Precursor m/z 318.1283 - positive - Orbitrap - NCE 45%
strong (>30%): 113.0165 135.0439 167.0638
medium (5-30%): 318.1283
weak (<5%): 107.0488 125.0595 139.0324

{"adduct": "[M+H]+", "candidate_formulas": "C14H24NO3PS (-1.3 ppm), C9H19N9S2 (+1.7 ppm), C13H18ClF2N5 (-2.7 ppm), C16H19N3O2S (+3.9 ppm); 23 CHNOPSFCl formulas within 5 ppm", "formula": "C16H19N3O2S", "fragments": "167.0638 C8H11N2S+; 139.0324 C6H7N2S+; 135.0439 C8H7O2+; 113.0165 C4H5N2S+; 107.0488 C7H7O+", "diagnostic_ions": "135.0439 = methylenedioxybenzyl or methoxybenzoyl", "smiles": "COc1cccc(C(=O)NCC2CCCN2c2nccs2)c1"}
